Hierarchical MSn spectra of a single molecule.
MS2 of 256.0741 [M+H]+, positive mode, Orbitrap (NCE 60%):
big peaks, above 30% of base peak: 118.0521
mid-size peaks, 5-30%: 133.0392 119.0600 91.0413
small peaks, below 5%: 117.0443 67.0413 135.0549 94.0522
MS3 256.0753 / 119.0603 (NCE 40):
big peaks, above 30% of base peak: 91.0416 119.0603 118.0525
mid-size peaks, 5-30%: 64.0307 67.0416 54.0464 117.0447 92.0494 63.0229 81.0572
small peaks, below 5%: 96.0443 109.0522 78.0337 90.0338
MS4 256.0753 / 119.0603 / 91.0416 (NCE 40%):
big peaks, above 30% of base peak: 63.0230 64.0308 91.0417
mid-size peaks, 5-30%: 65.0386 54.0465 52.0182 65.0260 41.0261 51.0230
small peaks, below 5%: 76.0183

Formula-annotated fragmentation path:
C10H14N3O3S+, minus C3H7NO3S gives C7H7N2+, minus CH2N gives C6H5N+
Q: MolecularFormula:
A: C10H13N3O3S
Q: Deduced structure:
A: O=S(=O)(NCC(C)O)c1c[nH]c2ncccc12
